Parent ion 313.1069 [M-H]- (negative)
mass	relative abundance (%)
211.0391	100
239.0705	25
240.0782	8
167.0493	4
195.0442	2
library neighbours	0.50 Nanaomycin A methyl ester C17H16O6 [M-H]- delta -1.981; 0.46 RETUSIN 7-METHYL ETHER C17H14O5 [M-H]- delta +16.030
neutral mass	314.1154
formula	C18H18O5
fragments	240.0782 C15H12O3-; 239.0705 C15H11O3-; 211.0391 C13H7O3-
rdbe	10
smiles	c1cc(OCC)c(OCC)cc1C(=O)c1ccccc1C(=O)O
instrument	Orbitrap ID-X
collision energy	30% (normalized)
